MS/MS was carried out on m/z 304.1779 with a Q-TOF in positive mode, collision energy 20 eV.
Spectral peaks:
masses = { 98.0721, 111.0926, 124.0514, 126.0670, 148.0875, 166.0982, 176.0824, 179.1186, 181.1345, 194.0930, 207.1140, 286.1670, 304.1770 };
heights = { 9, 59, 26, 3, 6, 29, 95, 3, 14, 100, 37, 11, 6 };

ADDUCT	[M+H]+
NEUTRAL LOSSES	H2O (water) to 286.1670
FORMULA	C15H21N5O2
SMILES	Cc1cc(NC(=O)C2CCOC2c2c(C)nn(C)c2C)[nH]n1
